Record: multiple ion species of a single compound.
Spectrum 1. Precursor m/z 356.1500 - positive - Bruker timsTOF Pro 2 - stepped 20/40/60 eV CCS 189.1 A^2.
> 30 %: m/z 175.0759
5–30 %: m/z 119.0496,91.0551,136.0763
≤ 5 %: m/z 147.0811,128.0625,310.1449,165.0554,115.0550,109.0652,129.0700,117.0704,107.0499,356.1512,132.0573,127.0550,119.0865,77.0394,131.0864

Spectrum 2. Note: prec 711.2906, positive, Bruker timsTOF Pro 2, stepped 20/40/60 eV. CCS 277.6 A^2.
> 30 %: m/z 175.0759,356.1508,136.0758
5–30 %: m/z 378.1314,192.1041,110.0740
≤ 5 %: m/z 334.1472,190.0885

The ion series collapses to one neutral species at 355.1427 from 356.1500 as [M+H]+; 355.1417 from 711.2906 as [2M+H]+.
Question: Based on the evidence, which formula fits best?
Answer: C20H21NO5
Question: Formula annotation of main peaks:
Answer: from the [2M+H]+ precursor, 356.1508 C20H22NO5+; 192.1041 C11H14NO2+; 175.0759 C11H11O2+; 136.0758 C8H10NO+
Question: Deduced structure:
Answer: c1(C(NC(=O)c2cccc(C3CCOC3)c2)C(=O)O)cccc(OC)c1
